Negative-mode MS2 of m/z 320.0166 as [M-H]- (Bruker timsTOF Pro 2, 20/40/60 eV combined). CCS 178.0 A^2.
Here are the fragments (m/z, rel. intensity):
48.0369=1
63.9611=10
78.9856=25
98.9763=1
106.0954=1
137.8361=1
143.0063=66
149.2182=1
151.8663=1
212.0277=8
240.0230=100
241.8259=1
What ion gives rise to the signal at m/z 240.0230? C11H8ClFNO2-. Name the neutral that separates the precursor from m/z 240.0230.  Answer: CH4O2S. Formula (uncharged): C12H13ClFNO4S. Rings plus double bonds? 6. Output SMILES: O=C(Cc1ccc(Cl)c(F)c1)NC1CS(=O)(=O)CC1O.
